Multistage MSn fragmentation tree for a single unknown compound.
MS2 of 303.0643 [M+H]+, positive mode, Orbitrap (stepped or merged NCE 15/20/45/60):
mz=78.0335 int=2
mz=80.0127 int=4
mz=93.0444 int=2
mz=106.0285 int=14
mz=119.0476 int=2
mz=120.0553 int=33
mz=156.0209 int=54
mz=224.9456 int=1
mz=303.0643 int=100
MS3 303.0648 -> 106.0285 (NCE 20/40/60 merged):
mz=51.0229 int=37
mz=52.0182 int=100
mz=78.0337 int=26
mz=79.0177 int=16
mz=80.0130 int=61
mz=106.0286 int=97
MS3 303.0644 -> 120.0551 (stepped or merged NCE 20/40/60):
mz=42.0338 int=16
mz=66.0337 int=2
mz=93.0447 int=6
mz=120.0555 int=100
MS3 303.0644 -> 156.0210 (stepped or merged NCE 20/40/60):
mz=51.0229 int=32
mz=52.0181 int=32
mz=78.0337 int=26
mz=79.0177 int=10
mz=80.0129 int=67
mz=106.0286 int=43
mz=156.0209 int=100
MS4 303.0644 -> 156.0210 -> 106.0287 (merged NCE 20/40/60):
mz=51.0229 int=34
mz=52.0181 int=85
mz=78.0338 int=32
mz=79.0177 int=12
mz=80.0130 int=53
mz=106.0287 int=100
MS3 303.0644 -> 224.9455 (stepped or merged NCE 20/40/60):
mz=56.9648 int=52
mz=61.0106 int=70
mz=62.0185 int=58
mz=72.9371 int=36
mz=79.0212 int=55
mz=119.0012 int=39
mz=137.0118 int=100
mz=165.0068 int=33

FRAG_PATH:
C14H12ClN4O2+ -(C8H8ClN3O)-> C6H4NO+
C14H12ClN4O2+ -(C8H6ClNO2)-> C6H6N3+
C14H12ClN4O2+ -(C7H5N3O)-> C7H7ClNO+ -(CH3Cl)-> C6H4NO+
Question: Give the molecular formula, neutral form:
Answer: C14H11ClN4O2
Question: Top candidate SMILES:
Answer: COc1ccc(NC(=O)c2ccc3nccn3n2)cc1Cl
